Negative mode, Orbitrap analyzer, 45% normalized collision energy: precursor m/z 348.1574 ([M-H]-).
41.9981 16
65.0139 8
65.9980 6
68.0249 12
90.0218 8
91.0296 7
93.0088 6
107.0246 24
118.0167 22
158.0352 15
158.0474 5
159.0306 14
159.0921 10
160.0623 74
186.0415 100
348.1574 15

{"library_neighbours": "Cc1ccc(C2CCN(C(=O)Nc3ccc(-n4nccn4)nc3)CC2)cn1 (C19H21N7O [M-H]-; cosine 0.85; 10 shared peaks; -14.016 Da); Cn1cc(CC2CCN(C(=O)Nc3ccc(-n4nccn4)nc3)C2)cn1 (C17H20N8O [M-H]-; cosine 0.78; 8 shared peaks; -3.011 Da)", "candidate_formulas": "C18H19N7O (-1.2 ppm), C9H25ClFN7O4 (+1.8 ppm), C15H20FN7O2 (-4.5 ppm); 24 CHNOPSFCl formulas within 5 ppm", "formula": "C18H19N7O", "fragments": "186.0415 C8H4N5O-; 160.0623 C7H6N5-; 159.0921 C10H11N2-; 68.0249 C2H2N3-; 41.9981 CNO-", "rdbe": "13", "smiles": "O=C(Nc1ccc(-n2nccn2)nc1)N1CCC(c2cccnc2)CC1"}
